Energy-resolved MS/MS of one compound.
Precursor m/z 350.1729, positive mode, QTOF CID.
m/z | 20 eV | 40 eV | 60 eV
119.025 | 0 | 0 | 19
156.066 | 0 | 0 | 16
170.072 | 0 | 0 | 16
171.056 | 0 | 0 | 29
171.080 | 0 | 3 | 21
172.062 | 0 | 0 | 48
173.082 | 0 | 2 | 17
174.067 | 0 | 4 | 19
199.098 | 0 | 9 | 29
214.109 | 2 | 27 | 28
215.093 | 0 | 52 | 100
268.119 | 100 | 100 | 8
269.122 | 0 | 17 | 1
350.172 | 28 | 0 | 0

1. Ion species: [M+H]+
2. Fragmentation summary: 268.119 C14H14N5O+; 214.109 C11H12N5+; 174.067 C9H8N3O+; 170.072 C10H8N3+
3. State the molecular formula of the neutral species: C18H19N7O
4. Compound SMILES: Cc1cnn(CCc2nc(-c3ccc(-n4nc(C)cc4C)nc3)no2)c1
